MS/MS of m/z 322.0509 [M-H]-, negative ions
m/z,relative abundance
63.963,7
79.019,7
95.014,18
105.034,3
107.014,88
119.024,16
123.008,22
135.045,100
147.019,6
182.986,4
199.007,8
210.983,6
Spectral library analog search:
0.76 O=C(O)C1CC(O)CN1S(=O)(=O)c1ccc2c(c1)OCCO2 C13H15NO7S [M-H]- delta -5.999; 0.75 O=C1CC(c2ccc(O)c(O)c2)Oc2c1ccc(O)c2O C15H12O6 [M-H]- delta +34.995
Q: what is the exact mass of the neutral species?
323.0576
What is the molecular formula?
C13H13N3O5S
Label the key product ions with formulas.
199.007 C8H7O4S-, 135.045 C8H7O2-, 107.014 C6H3O2-, 79.019 C5H3O-, 63.963 O2S-
Deduced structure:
O=S(=O)(Nc1noc(C2CC2)n1)c1ccc2c(c1)OCCO2
Identity:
N-(5-cyclopropyl-1,2,4-oxadiazol-3-yl)-2,3-dihydro-1,4-benzodioxine-6-sulfonamide
Instrument:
Bruker timsTOF Pro 2
CE:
60 eV
CCS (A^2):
175.6
